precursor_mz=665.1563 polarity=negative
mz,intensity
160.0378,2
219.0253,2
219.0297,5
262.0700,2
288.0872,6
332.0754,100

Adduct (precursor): [2M-H]-. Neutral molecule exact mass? 333.0824. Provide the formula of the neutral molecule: C14H14F3NO5. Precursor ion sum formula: C28H27F6N2O10-. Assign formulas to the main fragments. 332.0754 C14H13F3NO5-, 219.0297 C11H7O5-. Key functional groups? carboxylic acid; amide; benzene ring; morpholine; trifluoromethyl. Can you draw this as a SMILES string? O=C(O)C1CN(C(=O)c2ccc(OCC(F)(F)F)cc2)CCO1. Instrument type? Bruker timsTOF Pro 2. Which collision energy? 60 eV. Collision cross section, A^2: 233.3.
